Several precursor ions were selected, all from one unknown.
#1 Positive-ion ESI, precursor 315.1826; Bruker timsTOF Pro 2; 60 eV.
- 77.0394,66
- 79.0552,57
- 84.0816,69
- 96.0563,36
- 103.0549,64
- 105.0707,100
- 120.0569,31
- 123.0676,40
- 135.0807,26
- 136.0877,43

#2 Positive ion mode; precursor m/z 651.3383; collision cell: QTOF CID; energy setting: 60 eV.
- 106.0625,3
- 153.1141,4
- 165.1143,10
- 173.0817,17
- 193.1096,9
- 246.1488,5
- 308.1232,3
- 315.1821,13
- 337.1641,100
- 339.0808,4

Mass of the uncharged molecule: 314.1753 from 315.1826 as [M+H]+; 314.1745 from 651.3383 as [2M+Na]+.
Formula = C17H22N4O2
Fragments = from the [2M+Na]+ precursor, 337.1641 C17H22N4NaO2+; 246.1488 C15H20NO2+; 193.1096 C9H13N4O+; 173.0817 C9H9N4+; 165.1143 C8H13N4+
Smiles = CCc1ccccc1OCC(=O)N1CCCCC1c1nc[nH]n1
